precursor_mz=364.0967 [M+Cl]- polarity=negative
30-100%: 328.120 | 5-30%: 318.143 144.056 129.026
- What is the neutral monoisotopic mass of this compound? 329.1277
- Anyone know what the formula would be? C19H15N5O
- Peak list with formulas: 328.120 C19H14N5O-; 144.056 C8H6N3-
- Canonical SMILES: O=C(NCc1ccnc(-n2ccnc2)c1)c1cncc2ccccc12
- Which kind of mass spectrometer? Orbitrap ID-X
- Which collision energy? NCE 15/20/60 merged
